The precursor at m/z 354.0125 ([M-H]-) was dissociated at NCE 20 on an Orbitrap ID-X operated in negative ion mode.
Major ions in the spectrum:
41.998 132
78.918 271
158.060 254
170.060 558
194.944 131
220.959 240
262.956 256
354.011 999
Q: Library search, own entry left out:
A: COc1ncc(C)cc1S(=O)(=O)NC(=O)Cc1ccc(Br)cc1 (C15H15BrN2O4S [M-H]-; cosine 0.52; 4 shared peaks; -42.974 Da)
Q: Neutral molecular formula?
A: C18H14BrNO2
Q: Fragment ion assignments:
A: 262.956 C11H6BrNO2-, 220.959 C10H6BrO-, 170.060 C11H8NO-, 158.060 C10H8NO-, 78.918 Br-
Q: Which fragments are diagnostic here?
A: 78.918 = bromide; 41.998 = cyanate
Q: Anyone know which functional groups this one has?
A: amide, benzene ring, aryl bromide
Q: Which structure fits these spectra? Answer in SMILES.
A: O=C(NCc1ccccc1)C1=Cc2cc(Br)ccc2OC=C1
